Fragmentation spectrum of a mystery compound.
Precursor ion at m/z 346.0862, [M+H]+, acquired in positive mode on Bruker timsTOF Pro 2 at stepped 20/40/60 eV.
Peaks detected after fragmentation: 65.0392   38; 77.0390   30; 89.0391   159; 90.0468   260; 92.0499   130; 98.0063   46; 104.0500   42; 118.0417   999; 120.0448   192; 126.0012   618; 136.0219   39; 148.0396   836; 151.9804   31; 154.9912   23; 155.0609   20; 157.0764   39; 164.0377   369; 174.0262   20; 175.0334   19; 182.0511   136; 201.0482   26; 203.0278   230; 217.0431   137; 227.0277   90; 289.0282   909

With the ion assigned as [M+H]+, the free molecule has mass 346.0862 - 1.0073 = 345.0789.
Exam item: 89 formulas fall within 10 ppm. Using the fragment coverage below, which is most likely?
C13H16FN3O5S -1.6 ppm, 81%
C16H15N3O4S +1.7 ppm, 99%
C12H19F3NO3PS +4.0 ppm, 81%
C11H16ClN7O2S +4.2 ppm, 92%
Best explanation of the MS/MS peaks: C16H15N3O4S (+1.7 ppm, RDBE 11).
Subformula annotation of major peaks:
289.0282 C13H9N2O4S+, loss of C3H7N
203.0278 C10H7N2OS+, loss of C6H9NO3
148.0396 C8H6NO2+, loss of C8H10N2O2S
126.0012 C5H4NOS+, loss of C11H12N2O3
120.0448 C7H6NO+, loss of C9H10N2O3S
90.0468 C7H6+, loss of C9H10N3O4S
89.0391 C7H5+, loss of C9H11N3O4S
Pieces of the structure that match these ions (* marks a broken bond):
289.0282 *C(=O)c1ccsc1NC(=O)c1cc(C)ccc1[N+](=O)[O-]
148.0396 *C(=O)c1cc(C)ccc1[N+](*)=O
120.0448 *c1cc(C)ccc1[N+](*)=O
90.0468 *c1ccc(C)cc1*
What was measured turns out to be Cc1ccc([N+](=O)[O-])c(C(=O)Nc2sccc2C(=O)NC2CC2)c1, i.e. C16H15N3O4S.
